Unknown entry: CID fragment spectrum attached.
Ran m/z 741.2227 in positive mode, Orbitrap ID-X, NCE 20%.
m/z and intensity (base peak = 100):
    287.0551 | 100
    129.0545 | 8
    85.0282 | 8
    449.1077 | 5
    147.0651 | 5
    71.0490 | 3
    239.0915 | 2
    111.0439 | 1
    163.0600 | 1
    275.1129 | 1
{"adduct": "[M+H]+", "neutral_mass": "740.2164", "precursor_ion": "C33H41O19+", "fragments": "449.1077 C21H21O11+; 287.0551 C15H11O6+; 147.0651 C6H11O4+; 129.0545 C6H9O3+; 85.0282 C4H5O2+", "formula": "C33H40O19", "rdbe": "14", "class": "Phenylpropanoids and polyketides > Flavonoids > Flavonoid glycosides", "np_class": "Shikimates and Phenylpropanoids; Flavonoids; Flavonols", "name": "Clitorin", "smiles": "Oc1ccc(-c2oc3cc(O)cc(O)c3c(=O)c2OC2OC(COC3OC(C)C(O)C(O)C3O)C(O)C(O)C2OC2OC(C)C(O)C(O)C2O)cc1", "reported_from": "Lysimachia nummularia, Lysimachia fortunei, Lysimachia christinae, Ginkgo biloba, among others"}
